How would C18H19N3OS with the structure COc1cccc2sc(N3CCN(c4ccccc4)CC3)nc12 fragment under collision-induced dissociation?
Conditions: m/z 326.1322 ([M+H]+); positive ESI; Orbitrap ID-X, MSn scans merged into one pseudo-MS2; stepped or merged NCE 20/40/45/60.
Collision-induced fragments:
tall (over 30%): m/z 191.0272, 207.0587, 326.1319
medium (5 to 30%): m/z 118.0649, 120.0806, 146.0963, 165.0242, 192.0351, 233.0743
short (up to 5%): m/z 51.0229, 95.0490, 96.0027, 104.0493, 120.0443, 122.0058, 132.0806, 164.0163, 166.0321, 179.0274, 217.0430
